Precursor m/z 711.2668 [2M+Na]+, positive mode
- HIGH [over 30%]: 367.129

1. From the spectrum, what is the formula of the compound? C19H16N6O
2. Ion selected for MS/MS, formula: C38H32N12NaO2+
3. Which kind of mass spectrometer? Bruker timsTOF Pro 2
4. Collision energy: 20 eV
5. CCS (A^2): 245.3
